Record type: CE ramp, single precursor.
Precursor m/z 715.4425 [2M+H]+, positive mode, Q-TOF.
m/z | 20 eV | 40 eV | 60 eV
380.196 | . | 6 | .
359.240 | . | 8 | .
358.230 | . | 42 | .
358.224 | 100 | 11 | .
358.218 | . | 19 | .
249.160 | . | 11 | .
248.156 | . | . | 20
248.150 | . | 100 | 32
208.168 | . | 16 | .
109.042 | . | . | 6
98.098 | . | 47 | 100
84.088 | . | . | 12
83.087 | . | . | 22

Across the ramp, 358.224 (C19H28N5O2+) is the base peak at the low end and 98.098 (C6H12N+) at the high end.
fragments	358.224 C19H28N5O2+; 248.150 C12H18N5O+; 208.168 C13H22NO+; 98.098 C6H12N+; 83.087 C6H11+
formula	C19H27N5O2
smiles	Cn1cc(-c2nc(C3CCCCCN3C(=O)C3CCCCC3)no2)cn1
